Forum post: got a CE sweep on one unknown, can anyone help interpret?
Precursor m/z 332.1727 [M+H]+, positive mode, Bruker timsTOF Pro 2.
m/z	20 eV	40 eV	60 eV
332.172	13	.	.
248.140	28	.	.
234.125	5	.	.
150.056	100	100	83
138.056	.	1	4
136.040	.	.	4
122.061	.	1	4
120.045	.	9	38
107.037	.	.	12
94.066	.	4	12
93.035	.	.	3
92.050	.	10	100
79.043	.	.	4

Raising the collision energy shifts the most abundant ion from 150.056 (C8H8NO2+) to 92.050 (C6H6N+).
Q: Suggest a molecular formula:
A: C16H21N5O3
Q: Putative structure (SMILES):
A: COc1nc(C)ccc1C(=O)N1CCN(Cc2noc(C)n2)CC1
